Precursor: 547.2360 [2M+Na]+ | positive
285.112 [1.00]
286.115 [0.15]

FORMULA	C13H15FN4O
PRECURSOR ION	C26H30F2N8NaO2+
INSTRUMENT	Bruker timsTOF Pro 2
COLLISION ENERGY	20 eV
CCS	223.4
